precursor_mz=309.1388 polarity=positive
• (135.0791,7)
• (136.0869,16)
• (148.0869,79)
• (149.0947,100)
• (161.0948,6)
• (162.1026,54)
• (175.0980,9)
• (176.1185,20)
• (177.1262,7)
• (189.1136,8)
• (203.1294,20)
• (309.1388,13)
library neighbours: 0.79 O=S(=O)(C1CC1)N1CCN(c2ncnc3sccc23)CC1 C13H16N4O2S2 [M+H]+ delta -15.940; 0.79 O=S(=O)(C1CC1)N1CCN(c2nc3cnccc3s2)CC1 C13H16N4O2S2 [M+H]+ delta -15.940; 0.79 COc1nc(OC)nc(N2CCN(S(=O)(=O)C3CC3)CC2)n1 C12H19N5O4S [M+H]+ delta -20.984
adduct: [M+H]+
formula: C14H20N4O2S
precursor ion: C14H21N4O2S+
groups: sulfonamide; piperazine; pyrimidine
smiles: O=S(=O)(C1CC1)N1CCN(c2ncnc3c2CCC3)CC1
name: 1-{5H,6H,7H-cyclopenta[d]pyrimidin-4-yl}-4-(cyclopropanesulfonyl)piperazine
instrument: Orbitrap ID-X
collision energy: NCE 60
